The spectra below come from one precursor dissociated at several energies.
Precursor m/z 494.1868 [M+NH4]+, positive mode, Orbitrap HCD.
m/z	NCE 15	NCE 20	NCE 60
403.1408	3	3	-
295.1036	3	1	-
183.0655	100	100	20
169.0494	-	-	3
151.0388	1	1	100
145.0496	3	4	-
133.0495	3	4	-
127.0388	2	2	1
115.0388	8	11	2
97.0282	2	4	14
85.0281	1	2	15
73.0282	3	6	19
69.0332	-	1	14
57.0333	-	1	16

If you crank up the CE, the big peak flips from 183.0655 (C9H11O4+) to 151.0388 (C8H7O3+).
FRAGMENTS	183.0655 C9H11O4+; 151.0388 C8H7O3+; 115.0388 C5H7O3+; 97.0282 C5H5O2+; 85.0281 C4H5O2+; 73.0282 C3H5O2+; 69.0332 C4H5O+; 57.0333 C3H5O+
FORMULA	C20H28O13
NAME	Primeverin
SMILES	COC(=O)c1ccc(OC)cc1OC1OC(COC2OCC(O)C(O)C2O)C(O)C(O)C1O
